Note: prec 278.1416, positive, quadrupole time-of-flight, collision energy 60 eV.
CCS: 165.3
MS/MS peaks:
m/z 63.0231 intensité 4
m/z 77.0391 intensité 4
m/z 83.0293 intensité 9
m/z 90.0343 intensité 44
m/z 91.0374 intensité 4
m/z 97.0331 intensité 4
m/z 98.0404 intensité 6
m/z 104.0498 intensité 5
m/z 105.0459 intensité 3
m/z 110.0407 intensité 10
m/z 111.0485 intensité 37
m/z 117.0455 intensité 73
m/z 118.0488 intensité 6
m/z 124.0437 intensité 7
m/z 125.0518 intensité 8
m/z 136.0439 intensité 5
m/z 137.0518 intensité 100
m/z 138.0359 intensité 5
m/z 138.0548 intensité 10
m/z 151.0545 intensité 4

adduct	[M+H]+
neutral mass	277.1339
fragments	138.0359 C7H5FNO+, 111.0485 C6H6FN+, 110.0407 C6H5FN+, 90.0343 C6H4N+, 77.0391 C6H5+
diagnostic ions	77.0391 = phenyl
formula	C13H16FN5O
groups	amide; benzene ring; aryl fluoride
smiles	CCC(=O)Nc1ccc(-c2nnnn2C(C)C)c(F)c1
name	N-{3-fluoro-4-[1-(propan-2-yl)-1H-1,2,3,4-tetrazol-5-yl]phenyl}propanamide
